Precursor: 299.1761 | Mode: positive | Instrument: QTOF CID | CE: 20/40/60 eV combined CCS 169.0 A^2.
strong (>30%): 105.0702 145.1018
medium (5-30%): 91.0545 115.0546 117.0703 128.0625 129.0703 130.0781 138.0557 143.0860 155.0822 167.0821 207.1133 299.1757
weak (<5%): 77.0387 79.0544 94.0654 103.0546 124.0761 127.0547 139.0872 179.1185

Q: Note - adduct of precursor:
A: [M+H]+
Q: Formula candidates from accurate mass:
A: C9H24FN6O2P (+2.0 ppm), C18H22N2O2 (+2.3 ppm), C8H23FN8OS (-3.8 ppm), C12H24F2N2O4 (-5.3 ppm), C13H22F4N2O (+6.7 ppm); 24 CHNOPSFCl formulas within 10 ppm
Q: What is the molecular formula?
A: C18H22N2O2
Q: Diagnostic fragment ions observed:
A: 91.0545 = benzyl/tropylium
Q: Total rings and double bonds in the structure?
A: 9
Q: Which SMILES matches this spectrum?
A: Cc1cccc(C2CCCN2C(=O)c2cc(C(C)C)on2)c1
